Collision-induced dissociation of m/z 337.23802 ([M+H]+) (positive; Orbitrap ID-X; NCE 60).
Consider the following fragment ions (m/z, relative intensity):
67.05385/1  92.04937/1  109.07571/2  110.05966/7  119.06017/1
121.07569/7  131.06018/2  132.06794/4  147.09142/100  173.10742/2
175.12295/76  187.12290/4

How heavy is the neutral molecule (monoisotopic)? 336.2314. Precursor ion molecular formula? C21H29N4+. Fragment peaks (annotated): 175.12295 C11H15N2+; 147.09142 C9H11N2+; 121.07569 C7H9N2+. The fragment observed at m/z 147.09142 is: C9H11N2+. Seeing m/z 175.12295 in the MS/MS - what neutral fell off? C10H14N2. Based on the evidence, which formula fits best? C21H28N4. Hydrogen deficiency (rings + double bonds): 10. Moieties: tertiary amine, aniline nitrogen, benzene ring, pyridine, piperidine, piperazine. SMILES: c1ccc(N2CCN(Cc3cccnc3N3CCCCC3)CC2)cc1.
